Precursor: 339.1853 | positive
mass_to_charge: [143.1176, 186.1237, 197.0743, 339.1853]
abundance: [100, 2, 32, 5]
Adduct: [M+H]+
Formula: C16H26N4O2S
Smiles: C(C)(C)Cc1nc(C)sc1NC(=O)N1CCCC(C(=O)NC)C1
Instrument: Orbitrap ID-X
Collision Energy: NCE 15
